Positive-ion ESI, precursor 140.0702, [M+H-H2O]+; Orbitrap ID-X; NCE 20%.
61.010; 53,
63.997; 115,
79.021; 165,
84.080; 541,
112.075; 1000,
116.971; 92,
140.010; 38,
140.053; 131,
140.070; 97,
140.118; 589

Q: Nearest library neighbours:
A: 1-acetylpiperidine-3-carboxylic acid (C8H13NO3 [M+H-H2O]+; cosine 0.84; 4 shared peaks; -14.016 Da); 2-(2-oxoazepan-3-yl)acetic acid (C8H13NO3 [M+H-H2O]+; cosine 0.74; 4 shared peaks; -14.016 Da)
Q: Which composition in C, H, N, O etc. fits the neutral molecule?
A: C7H11NO3
Q: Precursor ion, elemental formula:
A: C7H10NO2+
